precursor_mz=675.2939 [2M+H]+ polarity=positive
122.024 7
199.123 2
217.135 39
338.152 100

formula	C19H19N3O3
fragments	338.152 C19H20N3O3+; 217.135 C13H17N2O+; 122.024 C6H4NO2+
smiles	O=C1Nc2ccccc2C1C1CCN(C(=O)c2cccnc2O)CC1
instrument	Bruker timsTOF Pro 2
collision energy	20/40/60 eV combined
ccs	257.8
